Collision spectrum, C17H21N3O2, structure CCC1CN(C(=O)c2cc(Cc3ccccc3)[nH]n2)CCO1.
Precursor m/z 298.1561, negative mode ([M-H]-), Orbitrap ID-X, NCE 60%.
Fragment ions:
40.019 63
41.998 130
65.014 999
66.034 348
116.050 936
157.076 272
